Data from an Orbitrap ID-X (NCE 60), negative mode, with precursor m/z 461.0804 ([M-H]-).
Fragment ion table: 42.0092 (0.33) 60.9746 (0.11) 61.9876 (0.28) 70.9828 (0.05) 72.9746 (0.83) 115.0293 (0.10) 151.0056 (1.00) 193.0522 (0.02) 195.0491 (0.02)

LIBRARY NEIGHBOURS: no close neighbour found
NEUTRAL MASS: 462.0877
CANDIDATE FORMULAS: C19H19ClN6O4S (-0.1 ppm), C12H18F4N8O3S2 (-0.6 ppm), C21H15F4N4O2P (+1.7 ppm), C20H14F4N6OS (-2.0 ppm), C11H18Cl2F2N10O4 (+4.1 ppm); 208 CHNOPSFCl formulas within 5 ppm
FORMULA: C19H19ClN6O4S
GROUPS: amide, methoxy, thioether, benzene ring, aryl chloride
SMILES: COc1ccc(C=NNC(=O)CSc2nnnn2-c2ccc(Cl)cc2)c(OC)c1OC
